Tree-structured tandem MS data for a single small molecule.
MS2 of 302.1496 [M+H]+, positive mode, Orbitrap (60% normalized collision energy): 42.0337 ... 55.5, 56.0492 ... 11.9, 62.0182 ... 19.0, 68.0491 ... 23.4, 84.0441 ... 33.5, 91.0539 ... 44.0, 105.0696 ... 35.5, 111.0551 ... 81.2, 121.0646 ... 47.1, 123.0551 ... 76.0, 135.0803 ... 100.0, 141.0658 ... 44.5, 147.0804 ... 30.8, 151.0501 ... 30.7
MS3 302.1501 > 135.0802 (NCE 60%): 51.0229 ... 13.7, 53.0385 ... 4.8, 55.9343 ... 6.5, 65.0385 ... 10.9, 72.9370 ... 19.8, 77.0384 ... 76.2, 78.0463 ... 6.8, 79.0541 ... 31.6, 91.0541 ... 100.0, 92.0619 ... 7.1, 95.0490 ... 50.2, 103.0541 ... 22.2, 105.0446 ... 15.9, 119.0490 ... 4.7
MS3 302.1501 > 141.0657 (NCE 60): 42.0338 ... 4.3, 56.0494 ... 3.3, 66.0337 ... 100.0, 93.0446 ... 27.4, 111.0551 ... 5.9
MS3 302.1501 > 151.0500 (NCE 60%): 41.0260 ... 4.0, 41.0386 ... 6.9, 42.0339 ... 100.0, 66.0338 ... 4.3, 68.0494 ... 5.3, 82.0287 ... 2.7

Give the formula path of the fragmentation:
C16H20N3O3+ -(C7H9N3O2)-> C9H11O+
C16H20N3O3+ -(C9H13NO)-> C7H7N2O2+
- Formula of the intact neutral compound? C16H19N3O3
- What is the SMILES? COc1ccc(CCNC(=O)Cn2cncc(C)c2=O)cc1
